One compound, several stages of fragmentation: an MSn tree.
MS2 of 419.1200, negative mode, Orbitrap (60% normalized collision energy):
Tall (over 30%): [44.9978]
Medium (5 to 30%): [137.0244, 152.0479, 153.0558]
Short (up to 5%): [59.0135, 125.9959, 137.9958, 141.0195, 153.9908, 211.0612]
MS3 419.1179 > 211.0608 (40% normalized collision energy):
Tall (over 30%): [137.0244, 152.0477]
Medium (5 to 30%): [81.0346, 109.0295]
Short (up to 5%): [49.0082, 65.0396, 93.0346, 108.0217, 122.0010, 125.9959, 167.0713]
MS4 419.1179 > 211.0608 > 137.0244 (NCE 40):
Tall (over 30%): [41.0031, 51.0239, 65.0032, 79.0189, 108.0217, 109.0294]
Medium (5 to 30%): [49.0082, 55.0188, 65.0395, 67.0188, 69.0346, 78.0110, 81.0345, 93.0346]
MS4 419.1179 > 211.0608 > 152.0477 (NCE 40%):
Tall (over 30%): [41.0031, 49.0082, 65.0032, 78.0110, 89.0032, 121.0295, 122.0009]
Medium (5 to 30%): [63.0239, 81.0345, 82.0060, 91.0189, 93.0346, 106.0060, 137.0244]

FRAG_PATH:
C17H23O12- -(C7H12O7)-> C10H11O5- -(C2H3O2)-> C8H8O3-
{"adduct": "[M+HCOO]-", "formula": "C16H22O10", "smiles": "c1(OC)c(OC)cc(C(=O)OC2OC(CO)C(O)C(O)C2O)cc1OC", "name": "C16H22O10"}
